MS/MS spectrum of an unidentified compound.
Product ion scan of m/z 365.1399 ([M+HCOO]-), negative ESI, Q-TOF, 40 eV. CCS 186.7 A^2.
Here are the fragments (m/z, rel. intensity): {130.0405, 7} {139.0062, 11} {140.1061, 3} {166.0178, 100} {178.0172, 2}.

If [M+HCOO]- is correct, the neutral compound is 365.1399 - 44.9982 = 320.1417 Da.
formula_candidates=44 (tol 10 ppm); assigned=C16H21ClN4O; error=+4.1 ppm; rdbe=8
Fragment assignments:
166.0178 C7H5ClN3-, loss of C10H17NO3
130.0405 C7H4N3-, loss of C10H18ClNO3
All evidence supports C16H21ClN4O with the connectivity CC(C)(C(=O)NCCc1cnc2c(Cl)cnn2c1)C1CCC1.
